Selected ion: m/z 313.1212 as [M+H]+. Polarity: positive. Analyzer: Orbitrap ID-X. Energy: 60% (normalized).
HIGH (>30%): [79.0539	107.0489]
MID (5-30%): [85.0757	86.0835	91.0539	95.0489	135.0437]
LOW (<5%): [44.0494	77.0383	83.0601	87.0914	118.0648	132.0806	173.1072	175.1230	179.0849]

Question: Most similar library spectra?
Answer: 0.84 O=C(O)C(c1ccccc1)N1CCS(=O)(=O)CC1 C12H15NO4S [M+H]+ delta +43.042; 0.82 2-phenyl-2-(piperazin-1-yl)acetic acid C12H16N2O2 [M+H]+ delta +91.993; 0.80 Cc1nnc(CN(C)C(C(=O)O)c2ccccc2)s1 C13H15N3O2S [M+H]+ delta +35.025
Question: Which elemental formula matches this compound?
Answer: C14H20N2O4S
Question: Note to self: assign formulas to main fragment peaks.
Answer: 175.1230 C11H15N2+; 135.0437 C8H7O2+; 118.0648 C8H8N+; 107.0489 C7H7O+; 91.0539 C7H7+; 86.0835 C4H10N2+; 85.0757 C4H9N2+; 79.0539 C6H7+
Question: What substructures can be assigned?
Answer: carboxylic acid, tertiary amine, sulfonamide, benzene ring, piperazine
Question: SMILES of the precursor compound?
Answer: CCS(=O)(=O)N1CCN(C(C(=O)O)c2ccccc2)CC1
